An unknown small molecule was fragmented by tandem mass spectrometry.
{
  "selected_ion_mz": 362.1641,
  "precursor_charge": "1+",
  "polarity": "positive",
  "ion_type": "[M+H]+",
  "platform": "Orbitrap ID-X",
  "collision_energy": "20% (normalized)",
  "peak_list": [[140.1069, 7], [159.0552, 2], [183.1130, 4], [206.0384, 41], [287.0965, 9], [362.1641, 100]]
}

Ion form [M+H]+; neutral M computed as 362.1641 - 1.0073 = 361.1568.
Tolerance 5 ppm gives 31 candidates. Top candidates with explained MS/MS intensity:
C16H25ClFN3O3 -0.1 ppm, 97%
C15H25FN3O4P +0.4 ppm, 97%
C17H23N5O2S -1.2 ppm, 100%
C14H21F2N5O4 +1.8 ppm, 97%
The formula C17H23N5O2S best accounts for the observed fragments, at -1.2 ppm and RDBE 9.
Annotated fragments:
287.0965 C14H15N4OS+, loss of C3H9NO
206.0384 C9H8N3OS+, loss of C8H16N2O
183.1130 C9H15N2O2+, loss of C8H9N3S
140.1069 C8H14NO+, loss of C9H10N4OS
Cleaved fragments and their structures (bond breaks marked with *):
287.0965 *C1CCN(C(=O)c2cnn(-c3nc(CC)cs3)c2)CC1*
206.0384 *C(=O)c1cnn(-c2nc(CC)cs2)c1
183.1130 *C(=O)N1CCC2OCCN(C)C2C1
140.1069 *CCC1OCCN(C)C1C*
The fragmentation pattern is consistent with CCc1csc(-n2cc(C(=O)N3CCC4OCCN(C)C4C3)cn2)n1, formula C17H23N5O2S.
Configuration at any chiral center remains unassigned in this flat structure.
